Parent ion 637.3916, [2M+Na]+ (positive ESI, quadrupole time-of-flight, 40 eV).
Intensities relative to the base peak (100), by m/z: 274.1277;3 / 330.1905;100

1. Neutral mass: 307.2008
2. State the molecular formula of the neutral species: C15H25N5O2
3. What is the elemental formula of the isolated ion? C30H50N10NaO4+
4. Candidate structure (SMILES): C12CCN(C)CC1N(C(=O)c1ncn(C(C)(C)C)n1)CCO2
